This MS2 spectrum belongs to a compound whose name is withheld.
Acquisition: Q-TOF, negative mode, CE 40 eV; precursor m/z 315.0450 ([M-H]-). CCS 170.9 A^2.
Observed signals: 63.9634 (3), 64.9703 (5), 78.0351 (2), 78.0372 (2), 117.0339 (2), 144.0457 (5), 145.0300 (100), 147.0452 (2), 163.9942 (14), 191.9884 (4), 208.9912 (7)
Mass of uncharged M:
316.0518
State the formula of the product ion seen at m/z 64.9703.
HO2S-
Proposed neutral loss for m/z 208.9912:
C6H6N2
What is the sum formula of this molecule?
C15H12N2O4S
How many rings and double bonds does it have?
11
So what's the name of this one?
2-oxo-N-[(pyridin-3-yl)methyl]-2H-chromene-6-sulfonamide
Resolved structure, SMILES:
O=c1ccc2cc(S(=O)(=O)NCc3cccnc3)ccc2o1
